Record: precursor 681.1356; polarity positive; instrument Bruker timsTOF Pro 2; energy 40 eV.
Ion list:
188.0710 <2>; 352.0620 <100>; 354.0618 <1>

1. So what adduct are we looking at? [2M+Na]+
2. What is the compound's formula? C17H15NO4S
3. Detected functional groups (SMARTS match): sulfone; methoxy; benzene ring
4. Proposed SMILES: COc1ccc(-c2nc(CS(=O)(=O)c3ccccc3)co2)cc1
